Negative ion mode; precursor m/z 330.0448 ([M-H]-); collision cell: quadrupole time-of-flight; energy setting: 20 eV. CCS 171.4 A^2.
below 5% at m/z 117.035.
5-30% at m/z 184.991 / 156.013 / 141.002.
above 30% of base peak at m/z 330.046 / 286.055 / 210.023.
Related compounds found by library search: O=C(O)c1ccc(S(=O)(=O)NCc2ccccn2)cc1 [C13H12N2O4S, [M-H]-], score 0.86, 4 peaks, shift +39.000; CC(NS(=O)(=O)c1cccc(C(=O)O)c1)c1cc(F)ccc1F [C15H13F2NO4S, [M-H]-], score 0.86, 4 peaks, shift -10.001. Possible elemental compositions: C16H13NO5S (+1.9 ppm), C9H7F6N5O2 (+5.1 ppm), C12H7ClFN9 (+7.2 ppm); 86 CHNOPSFCl formulas within 10 ppm. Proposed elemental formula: C16H13NO5S. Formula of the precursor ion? C16H12NO5S-. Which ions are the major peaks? 286.055 C15H12NO3S-; 210.023 C9H8NO3S-; 156.013 C6H6NO2S-. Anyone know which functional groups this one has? carboxylic acid; sulfonamide; benzene ring; furan. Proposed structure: N(Cc1cc2ccccc2o1)S(=O)(=O)c1cccc(C(=O)O)c1. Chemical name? 3-{[(1-benzofuran-2-yl)methyl]sulfamoyl}benzoic acid.
